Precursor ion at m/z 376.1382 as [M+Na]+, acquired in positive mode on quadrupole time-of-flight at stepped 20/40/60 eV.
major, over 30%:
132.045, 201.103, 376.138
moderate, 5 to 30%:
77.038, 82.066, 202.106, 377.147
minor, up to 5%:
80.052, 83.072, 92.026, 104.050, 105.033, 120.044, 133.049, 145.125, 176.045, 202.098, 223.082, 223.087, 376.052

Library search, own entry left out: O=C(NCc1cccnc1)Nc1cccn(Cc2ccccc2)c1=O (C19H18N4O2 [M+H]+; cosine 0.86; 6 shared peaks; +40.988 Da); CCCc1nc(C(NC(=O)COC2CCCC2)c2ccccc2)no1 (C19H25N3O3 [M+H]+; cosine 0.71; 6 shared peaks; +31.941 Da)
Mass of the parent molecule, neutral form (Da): 353.1488
Write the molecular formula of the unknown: C18H19N5O3
Assigned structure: O=C(NC1CC1)c1noc(C2CCCN2Cc2nc3ccccc3o2)n1
